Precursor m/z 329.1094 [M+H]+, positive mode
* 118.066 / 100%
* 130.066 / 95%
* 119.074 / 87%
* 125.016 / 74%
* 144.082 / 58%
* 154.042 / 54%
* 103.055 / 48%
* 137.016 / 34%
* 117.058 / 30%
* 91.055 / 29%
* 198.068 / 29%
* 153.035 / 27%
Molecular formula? C15H21ClN2O2S. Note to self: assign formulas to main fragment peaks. 144.082 C10H10N+, 130.066 C9H8N+, 125.016 C7H6Cl+, 119.074 C8H9N+, 118.066 C8H8N+. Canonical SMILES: CSCCC(N)C(=O)N1CCOC(c2ccccc2Cl)C1. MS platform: Bruker timsTOF Pro 2. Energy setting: 60 eV. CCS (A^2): 177.4.
